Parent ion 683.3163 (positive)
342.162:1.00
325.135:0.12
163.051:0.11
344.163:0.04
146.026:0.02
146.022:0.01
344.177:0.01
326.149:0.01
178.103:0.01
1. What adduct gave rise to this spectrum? [2M+H]+
2. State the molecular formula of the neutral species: C19H20FN3O2
3. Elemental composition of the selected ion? C38H41F2N6O4+
4. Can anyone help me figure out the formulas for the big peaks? 342.162 C19H21FN3O2+; 325.135 C19H18FN2O2+
5. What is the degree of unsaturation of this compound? 11
6. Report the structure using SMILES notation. c1c(NC(N)=O)cccc1C(=O)N1CCCC1Cc1ccc(F)cc1
7. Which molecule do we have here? (3-{2-[(4-fluorophenyl)methyl]pyrrolidine-1-carbonyl}phenyl)urea
8. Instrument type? Bruker timsTOF Pro 2
9. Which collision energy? 20/40/60 eV combined
10. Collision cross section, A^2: 246.9
